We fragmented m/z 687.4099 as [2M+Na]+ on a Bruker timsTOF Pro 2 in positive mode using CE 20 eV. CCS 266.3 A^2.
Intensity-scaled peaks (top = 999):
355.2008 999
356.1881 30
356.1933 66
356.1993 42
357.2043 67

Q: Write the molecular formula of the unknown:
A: C19H28N2O3
